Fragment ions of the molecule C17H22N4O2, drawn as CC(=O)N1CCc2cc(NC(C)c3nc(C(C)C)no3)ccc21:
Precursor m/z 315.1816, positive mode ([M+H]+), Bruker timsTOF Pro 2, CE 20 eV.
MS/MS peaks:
176.0951 [16%] <C10H12N2O+>;
201.1031 [6%] <C12H13N2O+>;
203.1187 [100%] <C12H15N2O+>;
315.1823 [9%] <C17H23N4O2+>
Ion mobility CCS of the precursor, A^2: 185.6
